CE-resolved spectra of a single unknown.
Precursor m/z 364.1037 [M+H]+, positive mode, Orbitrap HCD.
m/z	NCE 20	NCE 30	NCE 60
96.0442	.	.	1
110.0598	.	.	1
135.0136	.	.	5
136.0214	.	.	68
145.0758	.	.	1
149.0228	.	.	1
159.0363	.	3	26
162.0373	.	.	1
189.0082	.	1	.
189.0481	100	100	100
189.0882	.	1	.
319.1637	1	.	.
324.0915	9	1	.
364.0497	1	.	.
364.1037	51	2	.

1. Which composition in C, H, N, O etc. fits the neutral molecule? C16H15F2N5OS
2. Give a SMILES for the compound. Cn1ncc(C(=O)NCCc2nc(-c3ccccn3)cs2)c1C(F)F
